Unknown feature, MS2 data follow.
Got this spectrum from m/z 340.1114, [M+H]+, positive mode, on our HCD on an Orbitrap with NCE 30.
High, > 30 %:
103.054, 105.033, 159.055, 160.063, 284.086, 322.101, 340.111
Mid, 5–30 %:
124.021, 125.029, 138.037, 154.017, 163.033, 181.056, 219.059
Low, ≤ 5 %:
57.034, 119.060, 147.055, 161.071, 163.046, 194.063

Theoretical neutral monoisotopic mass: 339.1041. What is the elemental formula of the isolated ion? C18H18N3O2S+. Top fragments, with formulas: 284.086 C15H14N3OS+; 160.063 C9H8N2O+; 159.055 C9H7N2O+. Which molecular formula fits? C18H17N3O2S. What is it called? N-(4-{[(5-PHENYL-1,3,4-OXADIAZOL-2-YL)METHYL]SULFANYL}PHENYL)PROPANAMIDE. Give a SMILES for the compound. n1nc(-c2ccccc2)oc1CSc1ccc(NC(=O)CC)cc1.
